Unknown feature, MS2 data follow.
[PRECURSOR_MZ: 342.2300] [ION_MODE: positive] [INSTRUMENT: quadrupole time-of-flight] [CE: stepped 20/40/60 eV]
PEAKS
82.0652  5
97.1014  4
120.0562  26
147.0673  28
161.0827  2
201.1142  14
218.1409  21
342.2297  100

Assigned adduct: [M+H]+. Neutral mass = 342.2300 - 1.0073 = 341.2227 Da.
Neutral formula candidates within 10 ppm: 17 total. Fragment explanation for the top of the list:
C16H28FN5O2 +0.1 ppm, 98%
C17H32N3O2P -1.4 ppm, 100%
C19H27N5O +3.4 ppm, 100%
C14H33FN3O3P -4.8 ppm, 81%
Equal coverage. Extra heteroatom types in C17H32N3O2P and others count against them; C19H27N5O stands (+3.4 ppm, RDBE 9).
Fragments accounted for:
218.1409 C11H16N5+, loss of C8H12O
201.1142 C11H13N4+, loss of C8H15NO
147.0673 C7H7N4+, loss of C12H21NO
120.0562 C6H6N3+, loss of C13H22N2O
82.0652 C5H8N+, loss of C14H20N4O
For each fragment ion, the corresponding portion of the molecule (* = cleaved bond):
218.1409 *NC1CCN(c2ccc3nccn3n2)CC1
201.1142 *C1CCN(c2ccc3nccn3n2)CC1
120.0562 *c1ccc2nccn2n1
82.0652 *C1CCN(*)CC1
Identified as c1cc(N2CCC(NC(=O)CC3CCCCC3)CC2)nn2ccnc12 (molecular formula C19H27N5O).
